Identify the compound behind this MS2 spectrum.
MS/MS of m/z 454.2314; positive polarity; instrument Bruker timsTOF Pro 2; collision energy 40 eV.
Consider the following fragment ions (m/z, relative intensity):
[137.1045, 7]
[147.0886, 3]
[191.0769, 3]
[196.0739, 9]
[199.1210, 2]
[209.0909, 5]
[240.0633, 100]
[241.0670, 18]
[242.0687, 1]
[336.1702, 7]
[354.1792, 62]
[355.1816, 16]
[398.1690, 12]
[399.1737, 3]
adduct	[M+Na]+
formula	C23H33N3O5
smiles	CC(C)(C)OC(=O)N1CCCCC1CNC(=O)C(=O)N1CCc2ccccc2C1CO
